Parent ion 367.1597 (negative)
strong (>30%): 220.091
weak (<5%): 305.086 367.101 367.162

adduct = [M-H]-
candidate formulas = C20H24N4OS (-0.3 ppm), C20H30ClO2P (-0.6 ppm), C21H30Cl2O (-1.1 ppm), C17H25FN4O2S (-3.4 ppm), C12H23ClF2N8O (+5.0 ppm); 37 CHNOPSFCl formulas within 5 ppm
formula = C20H24N4OS
rdbe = 11
smiles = CSCCC(NC(=O)NCCc1ccccc1)c1nc2ccccc2[nH]1
instrument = Orbitrap ID-X
collision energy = 20% (normalized)
